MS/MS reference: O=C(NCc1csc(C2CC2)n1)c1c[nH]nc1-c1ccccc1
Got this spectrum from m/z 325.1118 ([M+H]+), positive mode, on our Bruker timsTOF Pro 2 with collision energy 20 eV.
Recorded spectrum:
[[138.038, 37][C7H8NS+]  [155.065, 64][C7H11N2S+]  [171.056, 100][C10H7N2O+]  [325.112, 56][C17H17N4OS+]]
Ion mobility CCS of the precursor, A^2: 178.3
